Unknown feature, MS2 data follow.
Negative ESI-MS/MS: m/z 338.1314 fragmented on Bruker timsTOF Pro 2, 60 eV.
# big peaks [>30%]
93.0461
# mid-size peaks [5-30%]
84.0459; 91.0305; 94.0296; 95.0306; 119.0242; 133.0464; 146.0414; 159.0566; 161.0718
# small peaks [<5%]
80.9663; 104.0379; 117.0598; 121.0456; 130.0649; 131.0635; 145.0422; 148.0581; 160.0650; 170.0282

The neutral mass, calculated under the [M-H]- assumption, is 338.1314 + 1.0073 = 339.1387 Da.
Mass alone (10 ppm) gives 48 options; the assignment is C19H18FN3O2, error +1.1 ppm, RDBE 12.
Candidate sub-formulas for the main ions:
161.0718 C9H9N2O-, loss of C10H8FNO
146.0414 C9H5FN-, loss of C10H12N2O2
119.0242 C6H3N2O-, loss of C13H14FNO
95.0306 C6H4F-, loss of C13H13N3O2
93.0461 C5H5N2-, loss of C14H12FNO2
91.0305 C5H3N2-, loss of C14H14FNO2
84.0459 C4H6NO-, loss of C15H11FN2O
Bond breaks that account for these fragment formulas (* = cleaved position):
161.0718 *c1ccnc(NC(=O)C2CC2)c1
95.0306 *c1cccc(F)c1*
93.0461 *Nc1cc(*)ccn1
91.0305 *Nc1cc(*)ccn1
The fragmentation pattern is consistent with N1(C(=O)c2ccnc(NC(=O)C3CC3)c2)CCc2c(F)cccc2C1, formula C19H18FN3O2.
A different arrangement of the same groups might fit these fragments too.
